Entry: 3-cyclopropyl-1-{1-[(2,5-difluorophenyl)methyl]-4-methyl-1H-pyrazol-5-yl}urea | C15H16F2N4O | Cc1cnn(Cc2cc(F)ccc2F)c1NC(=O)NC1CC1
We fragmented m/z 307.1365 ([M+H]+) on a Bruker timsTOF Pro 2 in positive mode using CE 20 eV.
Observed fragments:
124.0504,4 [C5H6N3O+]
127.0358,65 [C7H5F2+]
179.0935,2 [C8H11N4O+]
184.0937,20
224.0999,93 [C11H12F2N3+]
250.0791,100 [C12H10F2N3O+]
307.1372,86 [C15H17F2N4O+]
CCS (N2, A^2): 167.8
